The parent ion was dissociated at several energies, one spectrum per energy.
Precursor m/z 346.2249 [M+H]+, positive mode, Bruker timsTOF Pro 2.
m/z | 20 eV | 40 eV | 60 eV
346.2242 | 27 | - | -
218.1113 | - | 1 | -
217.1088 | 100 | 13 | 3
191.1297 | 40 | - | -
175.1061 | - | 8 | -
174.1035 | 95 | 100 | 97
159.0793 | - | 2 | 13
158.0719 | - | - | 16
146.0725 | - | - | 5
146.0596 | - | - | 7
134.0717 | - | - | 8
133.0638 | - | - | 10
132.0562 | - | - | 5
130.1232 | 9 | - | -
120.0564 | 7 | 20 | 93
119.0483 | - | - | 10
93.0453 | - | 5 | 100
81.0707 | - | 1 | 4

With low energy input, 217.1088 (C11H13N4O+) is the prominent product ion; with high energy input, 93.0453 (C5H5N2+) is.
Formula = C18H27N5O2
Name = 3-{[1-(methoxymethyl)cyclobutyl]methyl}-1-(2-methyl-1-{[1,2,4]triazolo[4,3-a]pyridin-3-yl}propyl)urea
Smiles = COCC1(CNC(=O)NC(c2nnc3ccccn23)C(C)C)CCC1
